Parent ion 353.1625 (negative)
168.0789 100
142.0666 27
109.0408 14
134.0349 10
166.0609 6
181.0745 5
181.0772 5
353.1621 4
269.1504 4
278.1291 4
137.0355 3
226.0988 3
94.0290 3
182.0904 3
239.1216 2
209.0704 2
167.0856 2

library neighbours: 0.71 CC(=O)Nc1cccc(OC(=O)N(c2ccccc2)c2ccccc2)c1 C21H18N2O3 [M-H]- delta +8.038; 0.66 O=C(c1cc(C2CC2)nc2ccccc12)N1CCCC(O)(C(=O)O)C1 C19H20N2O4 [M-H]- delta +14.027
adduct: [M-H]-
formula: C19H22N4O3
groups: amide, methoxy, benzene ring, indole, pyrrolidine
smiles: COC1CC(c2nc(C)no2)N(C(=O)CCc2ccc3[nH]ccc3c2)C1
instrument: Bruker timsTOF Pro 2
collision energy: 40 eV
ccs: 181.4
